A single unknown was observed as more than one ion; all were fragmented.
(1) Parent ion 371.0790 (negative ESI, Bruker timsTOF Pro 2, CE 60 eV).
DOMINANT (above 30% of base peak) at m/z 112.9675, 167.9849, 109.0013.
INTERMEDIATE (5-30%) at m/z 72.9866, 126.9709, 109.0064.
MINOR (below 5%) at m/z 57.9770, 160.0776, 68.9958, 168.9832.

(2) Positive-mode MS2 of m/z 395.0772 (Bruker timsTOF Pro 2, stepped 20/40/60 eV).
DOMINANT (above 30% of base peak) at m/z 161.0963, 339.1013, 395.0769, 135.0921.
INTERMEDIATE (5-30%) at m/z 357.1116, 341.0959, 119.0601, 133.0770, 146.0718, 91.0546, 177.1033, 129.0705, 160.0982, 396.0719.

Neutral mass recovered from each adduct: 372.0863 from 371.0790 as [M-H]-; 372.0880 from 395.0772 as [M+Na]+.
1. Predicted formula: C15H15F3N4O2S
2. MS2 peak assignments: from the [M-H]- precursor, 167.9849 C3HF3N3S-
3. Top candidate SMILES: COc1ccc(C(NC(=O)Nc2nnc(C(F)(F)F)s2)C2CC2)cc1
4. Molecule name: 1-[cyclopropyl(4-methoxyphenyl)methyl]-3-[5-(trifluoromethyl)-1,3,4-thiadiazol-2-yl]urea
